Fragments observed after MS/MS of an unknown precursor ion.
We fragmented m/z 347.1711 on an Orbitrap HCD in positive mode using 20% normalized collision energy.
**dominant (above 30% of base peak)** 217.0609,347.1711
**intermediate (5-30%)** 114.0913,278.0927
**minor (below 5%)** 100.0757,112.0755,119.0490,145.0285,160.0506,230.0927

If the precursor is [M+H]+, then M = 347.1711 - 1.0073 = 346.1638 Da.
Note: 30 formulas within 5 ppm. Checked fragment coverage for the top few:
C15H24F2N4OS -0.2 ppm, 93%
C17H22N4O4 -0.8 ppm, 96%
C10H22N10O2S -2.8 ppm, 93%
C10H19FN10O3 +3.6 ppm, 93%
Equal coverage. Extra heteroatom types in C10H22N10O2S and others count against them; C17H22N4O4 stands (-0.8 ppm, RDBE 9).
Peak-by-peak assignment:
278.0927 C16H12N3O2+, loss of CH11NO2
230.0927 C12H12N3O2+, loss of C5H11NO2
217.0609 C11H9N2O3+, loss of C6H14N2O
114.0913 C6H12NO+, loss of C11H11N3O3
Explained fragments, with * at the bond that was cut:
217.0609 *C(=O)c1ccc2c(c1)[nH]c(=O)c(=O)n2CC
114.0913 *CC1CN(C)CCO1
Verdict: c1cc(C(=O)NCC2CN(C)CCO2)cc2[nH]c(=O)c(=O)n(CC)c12 (formula C17H22N4O4).
